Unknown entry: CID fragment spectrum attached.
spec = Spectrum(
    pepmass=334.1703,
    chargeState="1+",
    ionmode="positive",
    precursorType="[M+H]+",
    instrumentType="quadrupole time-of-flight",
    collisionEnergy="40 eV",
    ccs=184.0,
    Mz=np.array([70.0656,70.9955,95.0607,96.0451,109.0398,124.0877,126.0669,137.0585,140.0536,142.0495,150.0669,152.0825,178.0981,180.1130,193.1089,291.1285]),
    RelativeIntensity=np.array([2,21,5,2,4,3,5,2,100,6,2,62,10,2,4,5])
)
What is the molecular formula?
C16H23N5OS
Inferred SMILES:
COc1ccnc(N2CCN(Cc3csc(C(C)C)n3)CC2)n1
